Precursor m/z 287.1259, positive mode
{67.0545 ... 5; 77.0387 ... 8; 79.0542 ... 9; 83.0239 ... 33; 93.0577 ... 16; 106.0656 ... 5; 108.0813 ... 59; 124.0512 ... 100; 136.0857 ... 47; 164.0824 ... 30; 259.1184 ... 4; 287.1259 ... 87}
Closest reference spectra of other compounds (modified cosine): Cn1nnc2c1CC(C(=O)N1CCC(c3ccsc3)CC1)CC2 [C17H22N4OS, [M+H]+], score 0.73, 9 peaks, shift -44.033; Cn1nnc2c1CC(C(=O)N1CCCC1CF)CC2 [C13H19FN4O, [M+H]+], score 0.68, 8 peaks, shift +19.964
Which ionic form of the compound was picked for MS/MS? [M+H]+
If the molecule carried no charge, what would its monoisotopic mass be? 286.1178
Anyone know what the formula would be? C13H14N6O2
What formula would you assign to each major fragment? 164.0824 C8H10N3O+; 136.0857 C7H10N3+; 124.0512 C5H6N3O+; 83.0239 C3H3N2O+
How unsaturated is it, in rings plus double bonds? 10
Output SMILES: Cc1nc(-c2noc(C3CCc4nnn(C)c4C3)n2)co1
MS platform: Bruker timsTOF Pro 2
CE: 20/40/60 eV combined
Collision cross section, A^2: 165.0
